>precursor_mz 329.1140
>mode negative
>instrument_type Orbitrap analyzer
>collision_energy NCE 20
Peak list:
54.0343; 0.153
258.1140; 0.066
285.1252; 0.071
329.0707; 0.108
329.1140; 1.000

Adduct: [M-H]-
Formula: C17H18N2O5
Precursor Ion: C17H17N2O5-
Fragments: 285.1252 C16H17N2O3-
Rdbe: 10
